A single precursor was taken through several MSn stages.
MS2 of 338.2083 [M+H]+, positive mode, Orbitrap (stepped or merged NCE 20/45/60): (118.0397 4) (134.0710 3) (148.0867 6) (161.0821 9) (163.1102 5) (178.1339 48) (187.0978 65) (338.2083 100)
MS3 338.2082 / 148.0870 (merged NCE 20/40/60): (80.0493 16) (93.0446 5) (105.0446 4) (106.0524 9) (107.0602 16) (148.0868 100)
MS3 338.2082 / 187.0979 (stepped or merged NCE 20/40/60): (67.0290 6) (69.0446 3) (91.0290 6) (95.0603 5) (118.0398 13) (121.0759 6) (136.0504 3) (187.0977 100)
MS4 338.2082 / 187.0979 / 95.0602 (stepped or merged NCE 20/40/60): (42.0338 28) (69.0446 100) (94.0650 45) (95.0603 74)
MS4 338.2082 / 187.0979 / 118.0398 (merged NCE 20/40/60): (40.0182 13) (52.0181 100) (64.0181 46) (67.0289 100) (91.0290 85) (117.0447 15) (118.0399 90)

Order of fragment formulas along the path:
C18H24N7+, minus C10H14N4 gives C8H10N3+
C18H24N7+, minus C8H13N3 gives C10H11N4+, minus C4H7N gives C6H4N3+
Question: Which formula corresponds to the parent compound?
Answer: C18H23N7
Question: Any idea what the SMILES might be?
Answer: c1cc2nc(N3CCN(c4nc(C)nc(C)c4CC)CC3)ccn2n1
